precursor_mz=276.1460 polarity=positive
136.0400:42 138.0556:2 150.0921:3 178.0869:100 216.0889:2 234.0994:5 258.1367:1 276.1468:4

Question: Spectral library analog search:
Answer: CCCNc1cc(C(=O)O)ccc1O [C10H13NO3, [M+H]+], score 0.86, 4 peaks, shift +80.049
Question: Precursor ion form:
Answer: [M+H]+
Question: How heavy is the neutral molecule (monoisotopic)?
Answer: 275.1382
Question: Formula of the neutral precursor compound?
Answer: C13H17N5O2
Question: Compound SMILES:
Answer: CCCOc1nc(C)ccc1C(=O)NCc1nnc[nH]1
Question: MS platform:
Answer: Bruker timsTOF Pro 2
Question: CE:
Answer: 20 eV
Question: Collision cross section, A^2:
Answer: 166.2
